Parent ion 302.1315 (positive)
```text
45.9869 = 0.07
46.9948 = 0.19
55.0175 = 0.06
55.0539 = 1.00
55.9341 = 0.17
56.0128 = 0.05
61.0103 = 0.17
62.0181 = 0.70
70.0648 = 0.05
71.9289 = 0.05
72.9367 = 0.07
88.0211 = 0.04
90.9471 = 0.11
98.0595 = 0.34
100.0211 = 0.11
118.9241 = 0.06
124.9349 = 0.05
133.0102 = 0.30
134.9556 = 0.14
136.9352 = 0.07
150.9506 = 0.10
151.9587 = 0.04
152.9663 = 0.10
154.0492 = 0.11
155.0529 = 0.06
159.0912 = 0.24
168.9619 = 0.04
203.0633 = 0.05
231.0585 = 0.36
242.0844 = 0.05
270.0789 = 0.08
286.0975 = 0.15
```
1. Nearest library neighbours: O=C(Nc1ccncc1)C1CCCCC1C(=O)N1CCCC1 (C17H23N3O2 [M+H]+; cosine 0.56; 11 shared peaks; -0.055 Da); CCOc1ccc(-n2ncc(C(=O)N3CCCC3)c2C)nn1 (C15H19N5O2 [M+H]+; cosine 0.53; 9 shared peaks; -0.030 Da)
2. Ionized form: [M+H]+
3. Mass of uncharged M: 301.1249
4. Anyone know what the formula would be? C16H19N3OS
5. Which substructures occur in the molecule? amide; benzene ring; pyrrolidine; thiazole
6. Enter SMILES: CN(C)c1nc(-c2ccccc2)c(C(=O)N2CCCC2)s1
7. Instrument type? Orbitrap ID-X
8. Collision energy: NCE 60
